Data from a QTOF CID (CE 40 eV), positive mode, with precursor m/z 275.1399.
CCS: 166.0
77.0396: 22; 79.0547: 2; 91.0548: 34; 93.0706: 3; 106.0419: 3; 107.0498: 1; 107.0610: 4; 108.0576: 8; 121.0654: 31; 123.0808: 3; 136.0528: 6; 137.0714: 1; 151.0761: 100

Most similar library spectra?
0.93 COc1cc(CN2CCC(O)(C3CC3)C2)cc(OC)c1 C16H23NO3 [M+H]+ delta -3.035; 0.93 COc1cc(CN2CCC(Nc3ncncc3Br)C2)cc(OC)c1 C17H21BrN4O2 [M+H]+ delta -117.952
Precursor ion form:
[M+H]+
Neutral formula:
C15H18N2O3
Which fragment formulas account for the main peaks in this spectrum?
151.0761 C9H11O2+, 136.0528 C8H8O2+, 121.0654 C8H9O+, 108.0576 C7H8O+, 107.0610 C6H7N2+, 91.0548 C7H7+, 77.0396 C6H5+
Rings/DBs:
8
Annotated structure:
COc1cc(CNc2ccc(CO)cn2)cc(OC)c1
